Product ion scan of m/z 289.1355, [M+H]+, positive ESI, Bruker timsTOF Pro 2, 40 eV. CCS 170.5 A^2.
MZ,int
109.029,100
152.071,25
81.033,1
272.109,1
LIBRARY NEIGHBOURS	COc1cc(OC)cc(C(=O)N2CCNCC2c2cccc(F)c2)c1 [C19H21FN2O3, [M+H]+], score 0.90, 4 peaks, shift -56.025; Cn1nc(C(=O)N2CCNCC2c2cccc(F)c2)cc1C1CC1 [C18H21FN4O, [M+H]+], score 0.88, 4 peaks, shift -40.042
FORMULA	C16H17FN2O2
FRAGMENTS	152.071 C8H10NO2+, 109.029 C6H5O2+
GROUPS	amide, secondary amine, benzene ring, piperazine, furan, aryl fluoride
SMILES	Cc1ccoc1C(=O)N1CCNC(c2cccc(F)c2)C1
